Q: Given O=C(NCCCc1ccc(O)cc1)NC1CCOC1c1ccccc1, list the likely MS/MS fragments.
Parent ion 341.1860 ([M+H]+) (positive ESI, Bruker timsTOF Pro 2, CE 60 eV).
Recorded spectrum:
77.039 10
91.055 100
103.055 15
104.050 15
105.070 14
107.050 22
115.055 48
117.058 15
117.071 47
118.068 19
127.055 23
128.063 60
129.070 69
134.097 22
146.097 16
CCS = 181.3
